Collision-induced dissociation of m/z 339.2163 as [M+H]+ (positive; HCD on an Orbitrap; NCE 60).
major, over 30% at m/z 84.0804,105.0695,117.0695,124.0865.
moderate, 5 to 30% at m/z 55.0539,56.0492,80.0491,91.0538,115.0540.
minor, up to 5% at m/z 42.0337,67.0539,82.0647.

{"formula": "C20H26N4O", "smiles": "Cc1cc(N(C)C2CCN(C(=O)CCc3ccccc3)CC2)ncn1"}
